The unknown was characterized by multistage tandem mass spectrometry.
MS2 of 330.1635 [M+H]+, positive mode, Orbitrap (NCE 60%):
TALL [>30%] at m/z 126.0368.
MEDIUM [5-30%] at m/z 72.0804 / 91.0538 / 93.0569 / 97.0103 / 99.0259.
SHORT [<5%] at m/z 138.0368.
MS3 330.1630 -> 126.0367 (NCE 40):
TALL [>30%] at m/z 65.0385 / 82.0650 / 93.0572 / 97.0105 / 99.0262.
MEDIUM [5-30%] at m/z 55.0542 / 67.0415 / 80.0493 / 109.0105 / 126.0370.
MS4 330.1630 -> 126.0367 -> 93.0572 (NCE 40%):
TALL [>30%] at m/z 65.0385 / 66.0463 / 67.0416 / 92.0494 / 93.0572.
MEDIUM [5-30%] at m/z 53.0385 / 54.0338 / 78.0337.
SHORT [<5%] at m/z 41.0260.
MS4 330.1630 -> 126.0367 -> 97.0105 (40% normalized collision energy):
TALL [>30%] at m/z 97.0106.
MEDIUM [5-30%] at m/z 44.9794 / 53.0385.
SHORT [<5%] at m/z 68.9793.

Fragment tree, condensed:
C18H24N3OS+ -(C12H16N2O)-> C6H8NS+ -(HS)-> C6H7N+
C18H24N3OS+ -(C12H16N2O)-> C6H8NS+ -(CH3N)-> C5H5S+
FORMULA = C18H23N3OS
SMILES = C(NC(=O)NCC(c1ccsc1)N1CCCC1)c1ccccc1
